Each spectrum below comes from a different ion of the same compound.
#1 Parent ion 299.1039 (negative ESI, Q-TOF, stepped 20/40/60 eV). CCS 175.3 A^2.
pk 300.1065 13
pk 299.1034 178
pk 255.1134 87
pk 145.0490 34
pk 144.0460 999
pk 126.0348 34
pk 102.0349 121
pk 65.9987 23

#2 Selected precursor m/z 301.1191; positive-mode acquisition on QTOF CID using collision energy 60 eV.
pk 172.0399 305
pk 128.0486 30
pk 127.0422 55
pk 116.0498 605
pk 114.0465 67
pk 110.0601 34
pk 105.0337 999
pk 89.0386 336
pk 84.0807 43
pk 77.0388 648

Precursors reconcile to 300.1112 from 299.1039 as [M-H]-, 300.1118 from 301.1191 as [M+H]+.
{"formula": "C16H16N2O4", "fragments": "from the [M-H]- precursor, 255.1134 C15H15N2O2-, 144.0460 C9H6NO-, 126.0348 C9H4N-", "smiles": "O=C(O)C1CCCCN1C(=O)c1cc(-c2ccccc2)on1"}
